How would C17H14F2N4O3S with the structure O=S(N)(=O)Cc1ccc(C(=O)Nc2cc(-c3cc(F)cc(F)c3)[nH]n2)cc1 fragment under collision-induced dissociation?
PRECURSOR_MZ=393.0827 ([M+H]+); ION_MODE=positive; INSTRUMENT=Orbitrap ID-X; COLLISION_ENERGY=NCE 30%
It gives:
118.0413  29
198.0218  19 C8H8NO3S+
284.0997  35 C16H12F2N3+
295.0916  17
312.0944  100 C17H12F2N3O+
313.1022  53 C17H13F2N3O+
375.0717  23 C17H13F2N4O2S+
393.0824  18 C17H15F2N4O3S+
